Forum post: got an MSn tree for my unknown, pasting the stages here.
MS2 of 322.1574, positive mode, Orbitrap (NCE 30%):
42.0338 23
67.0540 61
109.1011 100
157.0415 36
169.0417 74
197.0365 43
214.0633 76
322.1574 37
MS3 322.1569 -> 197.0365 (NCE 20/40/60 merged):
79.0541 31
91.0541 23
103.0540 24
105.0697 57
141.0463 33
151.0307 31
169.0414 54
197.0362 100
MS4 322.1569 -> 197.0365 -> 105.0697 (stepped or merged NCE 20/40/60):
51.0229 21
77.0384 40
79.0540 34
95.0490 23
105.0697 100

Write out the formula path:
C18H25ClNO2+ -(C8H15N)-> C10H10ClO2+ -(C2HClO2)-> C8H9+
Ionization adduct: [M+H]+
Based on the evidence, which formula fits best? C18H24ClNO2
Assigned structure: Cc1cc(OCC(=O)NCCC2=CCCCC2)cc(C)c1Cl
